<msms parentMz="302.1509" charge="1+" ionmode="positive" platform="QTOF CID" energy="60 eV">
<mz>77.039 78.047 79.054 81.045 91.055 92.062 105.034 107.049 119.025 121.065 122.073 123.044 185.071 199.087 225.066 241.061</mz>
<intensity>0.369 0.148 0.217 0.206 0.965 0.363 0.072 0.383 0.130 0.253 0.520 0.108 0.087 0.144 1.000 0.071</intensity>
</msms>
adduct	[M+H]+
neutral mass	301.1426
candidate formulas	C16H19N3O3 (+3.3 ppm), C11H19F4N3O2 (+7.6 ppm), C9H16FN9O2 (+8.4 ppm), C11H17F2N7O (-8.8 ppm); 30 CHNOPSFCl formulas within 10 ppm
formula	C16H19N3O3
fragments	225.066 C13H9N2O2+; 122.073 C6H8N3+; 107.049 C7H7O+; 91.055 C7H7+; 77.039 C6H5+
diagnostic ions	77.039 = phenyl
name	3-ethyl-1-[6-(2-methoxy-4-methylphenoxy)pyridin-3-yl]urea
smiles	CCNC(=O)Nc1ccc(Oc2ccc(C)cc2OC)nc1
